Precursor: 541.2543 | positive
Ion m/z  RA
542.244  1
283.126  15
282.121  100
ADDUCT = [2M+Na]+
FORMULA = C14H17N3O2
PRECURSOR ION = C28H34N6NaO4+
FRAGMENTS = 282.121 C14H17N3NaO2+
INSTRUMENT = Bruker timsTOF Pro 2
COLLISION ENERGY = 40 eV
CCS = 246.8
